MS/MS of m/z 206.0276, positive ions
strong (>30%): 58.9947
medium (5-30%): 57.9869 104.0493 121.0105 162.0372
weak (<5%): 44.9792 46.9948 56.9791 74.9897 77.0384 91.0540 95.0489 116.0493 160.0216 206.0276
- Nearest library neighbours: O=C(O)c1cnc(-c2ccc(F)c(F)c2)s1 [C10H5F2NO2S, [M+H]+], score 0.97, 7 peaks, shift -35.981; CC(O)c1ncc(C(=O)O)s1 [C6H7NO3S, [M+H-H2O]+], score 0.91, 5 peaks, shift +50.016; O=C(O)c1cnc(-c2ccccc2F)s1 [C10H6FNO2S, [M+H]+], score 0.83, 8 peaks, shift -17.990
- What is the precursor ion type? [M+H]+
- Exact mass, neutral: 205.0197
- Candidate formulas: C8HF2N5 (+1.6 ppm), C7H8FNO3S (-2.8 ppm), C10H7NO2S (+2.8 ppm); 6 CHNOPSFCl formulas within 5 ppm
- Top-ranked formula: C10H7NO2S
- Functional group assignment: carboxylic acid; benzene ring; thiazole
- SMILES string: O=C(O)c1cnc(-c2ccccc2)s1
- MS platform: Orbitrap ID-X
- Energy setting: NCE 60%
